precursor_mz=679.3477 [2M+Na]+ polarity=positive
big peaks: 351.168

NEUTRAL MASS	328.1787
FORMULA	C19H24N2O3
FRAGMENTS	351.168 C19H24N2NaO3+
RDBE	9
INSTRUMENT	Bruker timsTOF Pro 2
COLLISION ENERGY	20/40/60 eV combined
CCS	251.8
